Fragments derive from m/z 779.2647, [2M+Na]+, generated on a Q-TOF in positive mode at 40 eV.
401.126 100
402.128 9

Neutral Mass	378.1362
Formula	C17H22N4O4S
Precursor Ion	C34H44N8NaO8S2+
Rdbe	9
